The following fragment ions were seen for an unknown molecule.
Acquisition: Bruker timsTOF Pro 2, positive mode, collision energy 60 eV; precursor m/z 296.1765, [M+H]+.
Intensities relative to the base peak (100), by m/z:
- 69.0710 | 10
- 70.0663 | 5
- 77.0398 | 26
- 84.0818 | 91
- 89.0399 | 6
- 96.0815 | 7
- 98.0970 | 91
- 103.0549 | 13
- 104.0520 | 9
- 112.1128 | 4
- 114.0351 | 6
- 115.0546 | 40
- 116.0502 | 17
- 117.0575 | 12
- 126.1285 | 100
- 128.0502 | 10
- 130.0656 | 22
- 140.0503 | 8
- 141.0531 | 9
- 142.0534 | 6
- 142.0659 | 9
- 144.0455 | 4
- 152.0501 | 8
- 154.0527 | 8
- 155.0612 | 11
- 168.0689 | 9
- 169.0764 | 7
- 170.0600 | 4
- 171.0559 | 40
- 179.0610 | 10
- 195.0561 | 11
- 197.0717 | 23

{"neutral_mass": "295.1685", "precursor_ion": "C18H22N3O+", "fragments": "126.1285 C8H16N+, 98.0970 C6H12N+, 84.0818 C5H10N+", "formula": "C18H21N3O", "groups": "tertiary amine, nitrile, benzene ring, pyridine, piperidine", "smiles": "C(#N)c1cn(CCN2CCC(C)CC2)c2ccccc2c1=O"}
